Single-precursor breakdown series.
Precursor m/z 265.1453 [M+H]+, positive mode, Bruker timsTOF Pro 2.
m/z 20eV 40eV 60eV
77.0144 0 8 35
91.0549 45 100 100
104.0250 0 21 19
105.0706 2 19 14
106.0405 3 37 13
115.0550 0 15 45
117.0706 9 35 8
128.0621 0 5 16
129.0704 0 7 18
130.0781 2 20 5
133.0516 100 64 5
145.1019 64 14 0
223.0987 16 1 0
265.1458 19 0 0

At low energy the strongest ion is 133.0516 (C6H5N4+), but at high energy 91.0549 (C7H7+) outgrows it.
Formula	C16H16N4
Smiles	CC1(C)C(Nc2cnc(C#N)cn2)C1c1ccccc1
